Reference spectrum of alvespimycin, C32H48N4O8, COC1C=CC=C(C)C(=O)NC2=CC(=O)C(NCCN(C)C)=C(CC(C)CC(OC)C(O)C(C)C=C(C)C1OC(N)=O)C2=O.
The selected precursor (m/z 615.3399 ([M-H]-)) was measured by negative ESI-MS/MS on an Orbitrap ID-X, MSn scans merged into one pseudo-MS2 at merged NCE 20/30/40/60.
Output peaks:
(83.050; 6) | (97.066; 37) | (162.043; 6) | (163.051; 4) | (218.082; 16) | (220.109; 4) | (236.093; 4) | (249.100; 6) | (251.116; 8) | (263.103; 4) | (277.119; 5) | (278.127; 8) | (336.191; 47) | (387.167; 4) | (389.183; 9) | (416.254; 6) | (474.259; 75) | (554.322; 7) (C31H44N3O6-) | (572.333; 100) (C31H46N3O7-) | (615.339; 8) (C32H47N4O8-)
